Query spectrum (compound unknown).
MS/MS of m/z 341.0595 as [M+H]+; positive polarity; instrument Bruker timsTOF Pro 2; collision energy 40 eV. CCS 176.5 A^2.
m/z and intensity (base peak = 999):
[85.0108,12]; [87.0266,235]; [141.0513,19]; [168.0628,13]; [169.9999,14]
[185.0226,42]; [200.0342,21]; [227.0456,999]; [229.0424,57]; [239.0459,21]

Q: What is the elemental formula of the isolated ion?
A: C15H15F2N2OS2+
Q: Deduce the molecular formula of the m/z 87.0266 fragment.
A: C4H7S+
Q: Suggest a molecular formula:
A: C15H14F2N2OS2
Q: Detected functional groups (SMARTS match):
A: amide, thioether, benzene ring, thiazole, aryl fluoride
Q: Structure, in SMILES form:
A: Cc1cc(-c2csc(NC(=O)C3CCSC3)n2)c(F)cc1F
